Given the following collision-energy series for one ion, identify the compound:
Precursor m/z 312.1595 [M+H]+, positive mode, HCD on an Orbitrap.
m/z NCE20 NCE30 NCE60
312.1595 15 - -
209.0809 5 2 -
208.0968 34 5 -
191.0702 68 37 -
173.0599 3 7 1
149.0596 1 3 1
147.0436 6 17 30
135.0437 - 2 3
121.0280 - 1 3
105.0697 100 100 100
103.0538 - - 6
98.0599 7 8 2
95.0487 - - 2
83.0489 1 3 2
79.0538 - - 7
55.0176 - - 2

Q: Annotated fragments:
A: 208.0968 C11H14NO3+, 191.0702 C11H11O3+, 147.0436 C9H7O2+, 105.0697 C8H9+
Q: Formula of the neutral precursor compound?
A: C19H21NO3
Q: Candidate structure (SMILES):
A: CC(NC(=O)CCC1COc2ccccc2O1)c1ccccc1
